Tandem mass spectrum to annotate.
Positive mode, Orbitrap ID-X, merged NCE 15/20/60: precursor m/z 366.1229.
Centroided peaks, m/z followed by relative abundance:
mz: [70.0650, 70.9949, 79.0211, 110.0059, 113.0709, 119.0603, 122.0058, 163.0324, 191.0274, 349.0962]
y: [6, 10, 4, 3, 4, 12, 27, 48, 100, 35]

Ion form [M+H]+; neutral M computed as 366.1229 - 1.0073 = 365.1156.
At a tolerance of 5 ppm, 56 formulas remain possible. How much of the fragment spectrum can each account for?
C15H19N5O4S -0.4 ppm, 100%
C9H18F3N5O7 -0.6 ppm, 78%
C14H21ClFN3O5 +0.7 ppm, 83%
C13H21FN3O6P +1.2 ppm, 83%
Since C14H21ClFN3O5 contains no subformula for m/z 110.0059, and C15H19N5O4S yields C5H4NS+, the latter is preferred.
On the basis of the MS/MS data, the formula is C15H19N5O4S (-0.4 ppm; 9 rings and double bonds).
Interpreting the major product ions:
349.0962 C15H17N4O4S+, loss of ammonia (H3N)
191.0274 C9H7N2OS+, loss of C6H13N3O3
163.0324 C8H7N2S+, loss of C7H13N3O4
113.0709 C5H9N2O+, loss of C10H11N3O3S
70.0650 C4H8N+, loss of C11H12N4O4S
Proposed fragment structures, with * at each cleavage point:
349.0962 *C(=O)NCCCC(NC(=O)c1sc(-n2cccc2)nc1C)C(=O)O
191.0274 *C(=O)c1sc(-n2cccc2)nc1C
163.0324 *c1sc(-n2cccc2)nc1C
113.0709 *C(*)CCCNC(N)=O
The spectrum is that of EiM08-09953, C15H19N5O4S, SMILES Cc1nc(-n2cccc2)sc1C(=O)NC(CCCNC(N)=O)C(=O)O.
